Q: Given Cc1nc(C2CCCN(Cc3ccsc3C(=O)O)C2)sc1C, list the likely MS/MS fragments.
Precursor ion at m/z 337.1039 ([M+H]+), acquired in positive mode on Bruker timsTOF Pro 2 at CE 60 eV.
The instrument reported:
85.011, 54 C4H5S+
87.027, 4
97.011, 11 C5H5S+
113.006, 8 C5H5OS+
114.038, 4 C5H8NS+
125.006, 5 C6H5OS+
126.038, 12 C6H8NS+
127.044, 7 C6H9NS+
128.053, 3 C6H10NS+
138.985, 15 C6H3O2S+
140.053, 19 C7H10NS+
141.001, 100 C6H5O2S+
151.045, 3 C8H9NS+
152.017, 2 C7H6NOS+
152.053, 2 C8H10NS+
164.053, 3 C9H10NS+
165.060, 3 C9H11NS+
166.069, 3 C9H12NS+
168.085, 16 C9H14NS+
CCS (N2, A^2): 171.1
